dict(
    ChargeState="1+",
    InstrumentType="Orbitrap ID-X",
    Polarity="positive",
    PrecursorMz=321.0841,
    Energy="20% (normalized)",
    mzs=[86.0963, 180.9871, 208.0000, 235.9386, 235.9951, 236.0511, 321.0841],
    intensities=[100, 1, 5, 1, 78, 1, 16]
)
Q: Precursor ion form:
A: [M+H]+
Q: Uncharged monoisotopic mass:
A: 320.0766
Q: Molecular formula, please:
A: C14H16N4OS2
Q: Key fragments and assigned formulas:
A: 235.9951 C9H6N3OS2+; 208.0000 C8H6N3S2+; 86.0963 C5H12N+
Q: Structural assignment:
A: Oc1c(C(c2ccsc2)N2CCCCC2)sc2ncnn12
